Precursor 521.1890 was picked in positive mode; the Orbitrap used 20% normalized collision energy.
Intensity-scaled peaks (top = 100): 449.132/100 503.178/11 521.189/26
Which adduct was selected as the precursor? [M+H]+
What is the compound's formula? C26H27F3N2O6
Assign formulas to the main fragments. 503.178 C26H26F3N2O5+; 449.132 C22H20F3N2O5+
Name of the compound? Tezacaftor
Suggested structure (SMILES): c12ccc(C3(C(=O)Nc4cc5cc(C(C)(C)CO)n(CC(O)CO)c5cc4F)CC3)cc1OC(F)(F)O2
